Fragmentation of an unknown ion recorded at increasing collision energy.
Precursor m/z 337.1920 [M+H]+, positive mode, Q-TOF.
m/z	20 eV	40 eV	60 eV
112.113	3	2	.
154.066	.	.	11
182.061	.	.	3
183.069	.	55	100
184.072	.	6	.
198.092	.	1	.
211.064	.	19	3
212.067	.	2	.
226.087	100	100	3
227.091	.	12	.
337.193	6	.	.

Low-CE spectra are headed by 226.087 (C14H12NO2+); high-CE spectra are headed by 183.069 (C12H9NO+).
FRAGMENTS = 226.087 C14H12NO2+; 211.064 C13H9NO2+; 183.069 C12H9NO+; 154.066 C11H8N+
FORMULA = C21H24N2O2
SMILES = COc1cccc(Nc2ccccc2C(=O)N2CCC(C3CC3)C2)c1
